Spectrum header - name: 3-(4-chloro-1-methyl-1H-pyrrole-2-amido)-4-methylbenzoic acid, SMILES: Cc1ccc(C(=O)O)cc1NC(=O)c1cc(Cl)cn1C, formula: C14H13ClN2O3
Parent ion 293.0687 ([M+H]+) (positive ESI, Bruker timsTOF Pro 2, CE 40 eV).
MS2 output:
(77.0386 3.9) "C6H5+", (78.0342 8.6) "C5H4N+", (80.0495 4.7) "C5H6N+", (81.0577 25.5) "C5H7N+", (87.0001 6.0), (107.0498 16.6) "C7H7O+", (114.0115 17.0) "C5H5ClN+", (116.0268 29.2) "C5H7ClN+", (122.0609 4.0) "C7H8NO+", (135.0451 24.1) "C8H7O2+", (142.0064 100.0) "C6H5ClNO+", (150.0554 23.2) "C8H8NO2+", (160.0409 5.2) "C9H6NO2+", (178.0505 5.8) "C9H8NO3+"
